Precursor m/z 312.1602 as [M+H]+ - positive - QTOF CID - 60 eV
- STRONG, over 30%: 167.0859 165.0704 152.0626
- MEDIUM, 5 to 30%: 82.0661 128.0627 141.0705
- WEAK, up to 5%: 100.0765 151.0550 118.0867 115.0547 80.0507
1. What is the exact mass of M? 311.1521
2. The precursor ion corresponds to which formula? C19H22NO3+
3. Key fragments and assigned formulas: 167.0859 C13H11+; 165.0704 C13H9+; 152.0626 C12H8+
4. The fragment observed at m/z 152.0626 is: C12H8+
5. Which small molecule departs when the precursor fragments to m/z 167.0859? C6H11NO3
6. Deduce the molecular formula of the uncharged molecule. C19H21NO3
7. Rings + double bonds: 10
8. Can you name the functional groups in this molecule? amide; alcohol; benzene ring; pyrrolidine
9. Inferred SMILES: O=C(Cc1ccc(-c2ccccc2)cc1)N1CC(O)CC1CO
